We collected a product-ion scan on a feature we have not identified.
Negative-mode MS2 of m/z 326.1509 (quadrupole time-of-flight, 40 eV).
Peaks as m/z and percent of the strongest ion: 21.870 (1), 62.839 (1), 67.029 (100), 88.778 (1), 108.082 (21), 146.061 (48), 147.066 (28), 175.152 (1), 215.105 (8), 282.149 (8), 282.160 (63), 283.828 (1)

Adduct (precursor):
[M-H]-
Exact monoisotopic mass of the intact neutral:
327.1583
What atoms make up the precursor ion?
C18H20N3O3-
Identify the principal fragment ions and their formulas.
282.160 C17H20N3O-; 146.061 C9H8NO-; 108.082 C7H10N-; 67.029 C3H3N2-
Propose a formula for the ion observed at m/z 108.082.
C7H10N-
Losses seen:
CO2 (carbon dioxide) to 282.160
Candidate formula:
C18H21N3O3
Rings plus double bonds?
10
Substructure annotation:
carboxylic acid; amide; benzene ring; pyrazole
Candidate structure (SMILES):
CC(C(=O)O)c1cccc(NC(=O)c2ccnn2C2CCCC2)c1
